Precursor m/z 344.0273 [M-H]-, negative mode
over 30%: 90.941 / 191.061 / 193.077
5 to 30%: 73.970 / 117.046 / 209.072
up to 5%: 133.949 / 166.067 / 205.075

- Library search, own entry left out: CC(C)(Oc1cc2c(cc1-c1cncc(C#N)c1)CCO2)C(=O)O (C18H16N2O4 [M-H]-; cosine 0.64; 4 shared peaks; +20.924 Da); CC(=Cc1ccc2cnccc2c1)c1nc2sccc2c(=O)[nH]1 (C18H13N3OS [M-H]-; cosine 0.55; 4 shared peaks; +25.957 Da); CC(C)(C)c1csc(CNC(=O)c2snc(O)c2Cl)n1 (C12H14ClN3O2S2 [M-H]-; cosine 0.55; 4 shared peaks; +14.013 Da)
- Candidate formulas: C16H12ClN3O2S (+2.0 ppm), C14H17ClNO3PS (-2.8 ppm), C14H14ClFNO4P (+3.7 ppm), C12H18Cl2FNO3S (-6.6 ppm), C13H16ClN3O2S2 (-7.7 ppm); 113 CHNOPSFCl formulas within 10 ppm
- Write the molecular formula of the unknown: C16H12ClN3O2S
- What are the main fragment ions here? 209.072 C13H9N2O-; 193.077 C13H9N2-; 191.061 C13H7N2-; 117.046 C7H5N2-
- Functional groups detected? amide, aniline nitrogen, benzene ring, aryl chloride
- Structure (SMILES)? O=C(Nc1ccc(Nc2ccccc2)cc1)c1snc(O)c1Cl
- Instrument: Bruker timsTOF Pro 2
- CE: 60 eV
- CCS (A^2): 188.8
